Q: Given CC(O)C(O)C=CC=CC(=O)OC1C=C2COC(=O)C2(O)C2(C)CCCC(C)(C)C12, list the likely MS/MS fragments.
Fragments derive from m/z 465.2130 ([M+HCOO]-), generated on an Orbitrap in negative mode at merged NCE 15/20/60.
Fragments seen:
[44.998,100] "CHO2-" | [81.034,13] "C5H5O-" |
[83.050,8] "C5H7O-" | [89.024,2] "C3H5O3-" |
[109.029,9] "C6H5O2-" | [127.040,3] "C6H7O3-" |
[127.076,13] "C7H11O2-" | [153.056,60] "C8H9O3-" |
[171.066,44] "C8H11O4-" | [219.138,4] "C14H19O2-" |
[237.149,4] "C14H21O3-" | [247.133,3] "C15H19O3-" |
[265.143,7] "C15H21O4-" | [375.179,5] "C21H27O6-" |
[419.206,17] "C23H31O7-" | [465.212,10]
